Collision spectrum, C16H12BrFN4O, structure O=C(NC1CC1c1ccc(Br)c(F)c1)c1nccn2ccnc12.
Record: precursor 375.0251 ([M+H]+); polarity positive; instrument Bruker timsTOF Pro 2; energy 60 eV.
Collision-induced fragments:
strong (>30%): 118.040 [C6H4N3+] 120.056 [C6H6N3+] 133.045 [C9H6F+] 134.053 [C9H7F+]
medium (5-30%): 91.030 145.051 [C7H5N4+] 186.956 [C7H5BrF+] 223.067 250.078 277.089 [C16H10FN4+]
weak (<5%): 93.046 105.045 108.037 [C7H5F+] 132.057 157.064 224.068 226.078 249.069
Ion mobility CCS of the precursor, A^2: 186.2
